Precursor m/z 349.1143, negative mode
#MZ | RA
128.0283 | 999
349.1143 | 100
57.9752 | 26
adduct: [M-H]-
neutral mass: 350.1213
candidate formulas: C16H19FN4O2S (+0.9 ppm), C24H15FN2 (-1.0 ppm), C18H23ClN2OS (-1.1 ppm), C20H24Cl2O (+3.3 ppm); 42 CHNOPSFCl formulas within 5 ppm
formula: C16H19FN4O2S
precursor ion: C16H18FN4O2S-
smiles: CCc1nnc(NC(=O)NC2(c3ccc(F)cc3)CCOCC2)s1
instrument: Orbitrap ID-X
collision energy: NCE 20%
